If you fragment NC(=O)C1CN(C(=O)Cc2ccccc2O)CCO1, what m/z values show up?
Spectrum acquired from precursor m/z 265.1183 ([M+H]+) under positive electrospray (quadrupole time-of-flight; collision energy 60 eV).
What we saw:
77.0386 [1.00] [C6H5+] | 79.0544 [0.32] [C6H7+] | 86.0600 [0.31] [C4H8NO+] | 107.0494 [0.69] [C7H7O+]
